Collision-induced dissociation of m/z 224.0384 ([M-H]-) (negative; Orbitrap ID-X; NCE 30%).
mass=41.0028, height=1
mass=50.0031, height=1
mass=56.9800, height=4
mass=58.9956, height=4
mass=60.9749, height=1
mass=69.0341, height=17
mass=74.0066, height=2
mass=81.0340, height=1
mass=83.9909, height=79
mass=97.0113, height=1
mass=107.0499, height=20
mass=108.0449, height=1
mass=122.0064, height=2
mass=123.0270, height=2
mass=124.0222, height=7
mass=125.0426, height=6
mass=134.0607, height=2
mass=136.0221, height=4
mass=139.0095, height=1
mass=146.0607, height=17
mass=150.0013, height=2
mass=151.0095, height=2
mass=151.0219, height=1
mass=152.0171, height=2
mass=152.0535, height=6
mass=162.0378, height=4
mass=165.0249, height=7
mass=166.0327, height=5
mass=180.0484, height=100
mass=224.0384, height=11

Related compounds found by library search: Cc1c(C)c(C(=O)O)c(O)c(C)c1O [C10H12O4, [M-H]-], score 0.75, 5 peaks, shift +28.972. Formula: C10H11NO3S. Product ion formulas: 180.0484 C9H10NOS-; 165.0249 C8H7NOS-; 69.0341 C4H5O-. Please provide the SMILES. O=C(O)CN1C(=O)CCCc2sccc21. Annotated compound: 2-{5-oxo-4H,5H,6H,7H,8H-thieno[3,2-b]azepin-4-yl}acetic acid.
